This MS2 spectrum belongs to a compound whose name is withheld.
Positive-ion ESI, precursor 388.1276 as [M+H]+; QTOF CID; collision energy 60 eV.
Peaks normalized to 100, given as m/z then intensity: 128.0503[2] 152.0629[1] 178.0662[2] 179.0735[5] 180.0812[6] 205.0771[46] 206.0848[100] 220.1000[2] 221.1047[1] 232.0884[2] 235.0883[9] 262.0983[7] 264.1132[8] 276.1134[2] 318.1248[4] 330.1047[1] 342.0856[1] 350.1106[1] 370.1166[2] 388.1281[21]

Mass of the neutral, [M+H]+ basis: 388.1276 - 1.0073 = 387.1203 Da
Accurate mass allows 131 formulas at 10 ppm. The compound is C20H16F3N3O2 (+2.2 ppm, 13 rings plus double bonds).
Can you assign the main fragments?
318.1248 C19H16N3O2+, loss of CHF3
264.1132 C16H14N3O+, loss of C4H3F3O
The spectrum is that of 1-[2-(pyridin-4-yl)quinoline-4-carbonyl]-3-(trifluoromethyl)pyrrolidin-3-ol, C20H16F3N3O2, SMILES O=C(c1cc(-c2ccncc2)nc2ccccc12)N1CCC(O)(C(F)(F)F)C1.
